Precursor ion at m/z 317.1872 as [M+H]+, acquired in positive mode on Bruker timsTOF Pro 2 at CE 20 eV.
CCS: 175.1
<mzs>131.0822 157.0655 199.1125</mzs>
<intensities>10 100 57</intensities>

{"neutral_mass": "316.1787", "formula": "C18H24N2O3", "precursor_ion": "C18H25N2O3+", "groups": "alcohol; urea; benzene ring", "smiles": "CC(O)CNC(=O)NCc1c(OC(C)C)ccc2ccccc12", "name": "3-[(2R)-2-hydroxypropyl]-1-{[2-(propan-2-yloxy)naphthalen-1-yl]methyl}urea"}
